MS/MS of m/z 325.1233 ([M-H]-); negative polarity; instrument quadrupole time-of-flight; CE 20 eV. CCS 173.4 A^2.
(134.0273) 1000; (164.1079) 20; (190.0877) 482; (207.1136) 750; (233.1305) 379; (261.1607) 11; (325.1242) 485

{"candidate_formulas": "C15H22N2O4S (+1.7 ppm), C10H17F3N6O3 (-2.6 ppm), C20H19FO3 (-3.8 ppm), C11H18N8O2S (+9.9 ppm); 53 CHNOPSFCl formulas within 10 ppm", "formula": "C15H22N2O4S", "smiles": "CC(CCc1ccc(O)cc1)NC(=O)N1CCS(=O)(=O)CC1"}
